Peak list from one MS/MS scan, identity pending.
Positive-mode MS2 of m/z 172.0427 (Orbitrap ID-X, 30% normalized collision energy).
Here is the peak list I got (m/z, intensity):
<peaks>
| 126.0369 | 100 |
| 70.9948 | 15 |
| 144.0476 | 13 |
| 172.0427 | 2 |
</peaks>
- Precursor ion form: [M+H]+
- Neutral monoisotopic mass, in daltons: 171.0354
- Parent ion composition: C7H10NO2S+
- Best-fit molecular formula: C7H9NO2S
- Structure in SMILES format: CCc1nc(CC(=O)O)cs1
- What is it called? 2-(2-ethyl-1,3-thiazol-4-yl)acetic acid
